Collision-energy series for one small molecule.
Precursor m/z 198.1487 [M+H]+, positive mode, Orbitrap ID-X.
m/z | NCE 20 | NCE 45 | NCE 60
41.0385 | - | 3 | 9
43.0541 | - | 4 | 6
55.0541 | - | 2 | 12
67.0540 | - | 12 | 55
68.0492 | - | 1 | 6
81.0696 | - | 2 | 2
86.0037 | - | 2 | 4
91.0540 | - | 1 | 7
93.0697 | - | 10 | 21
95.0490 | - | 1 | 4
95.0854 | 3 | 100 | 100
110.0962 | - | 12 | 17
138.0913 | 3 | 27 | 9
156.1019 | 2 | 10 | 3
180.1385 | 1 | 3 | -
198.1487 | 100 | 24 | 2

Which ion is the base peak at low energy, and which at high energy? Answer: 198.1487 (C11H20NO2+) and 95.0854 (C7H11+), respectively.
Question: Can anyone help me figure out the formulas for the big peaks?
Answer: 156.1019 C8H14NO2+; 138.0913 C8H12NO+; 110.0962 C7H12N+; 95.0854 C7H11+; 93.0697 C7H9+; 67.0540 C5H7+; 55.0541 C4H7+
Question: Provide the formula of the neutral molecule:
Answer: C11H19NO2
Question: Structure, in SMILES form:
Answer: CC(C)N1C2CCC1CC(C(=O)O)C2
